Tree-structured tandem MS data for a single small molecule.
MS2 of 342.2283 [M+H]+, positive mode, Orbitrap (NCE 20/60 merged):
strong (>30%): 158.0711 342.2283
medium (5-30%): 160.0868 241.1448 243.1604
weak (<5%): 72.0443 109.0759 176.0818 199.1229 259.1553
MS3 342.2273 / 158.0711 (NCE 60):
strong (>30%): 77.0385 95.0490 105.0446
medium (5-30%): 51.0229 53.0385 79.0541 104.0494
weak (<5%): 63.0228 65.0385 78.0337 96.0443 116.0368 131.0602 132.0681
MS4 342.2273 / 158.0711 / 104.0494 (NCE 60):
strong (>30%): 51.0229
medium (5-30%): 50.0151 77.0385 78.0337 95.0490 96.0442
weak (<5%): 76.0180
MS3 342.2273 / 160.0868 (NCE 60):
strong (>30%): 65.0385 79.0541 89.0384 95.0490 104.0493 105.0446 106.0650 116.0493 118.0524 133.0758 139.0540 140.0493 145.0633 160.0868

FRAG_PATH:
C19H28N5O+, minus C10H20N2O gives C9H8N3+, minus C2H2N2 gives C7H6N+
C19H28N5O+, minus C10H18N2O gives C9H10N3+
Formula: C19H27N5O
Smiles: CCN(CC)C(=O)c1nc(N2CCCCC2)c2c(C)cc(C)nc2n1
Name: N,N-DIETHYL-5,7-DIMETHYL-4-(PIPERIDIN-1-YL)PYRIDO[2,3-D]PYRIMIDINE-2-CARBOXAMIDE
